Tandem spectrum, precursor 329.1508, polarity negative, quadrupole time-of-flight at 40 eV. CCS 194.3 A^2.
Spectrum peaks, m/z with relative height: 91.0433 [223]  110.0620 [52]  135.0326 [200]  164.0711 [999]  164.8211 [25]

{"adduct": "[M-H]-", "formula": "C18H22N2O4", "fragments": "164.0711 C9H10NO2-, 135.0326 C7H5NO2-, 110.0620 C6H8NO-, 91.0433 C6H5N-", "smiles": "CCOC(=O)c1cccc(NC(=O)C2(C(=O)NC3CC3)CCC2)c1", "name": "ethyl 3-[1-(cyclopropylcarbamoyl)cyclobutaneamido]benzoate"}
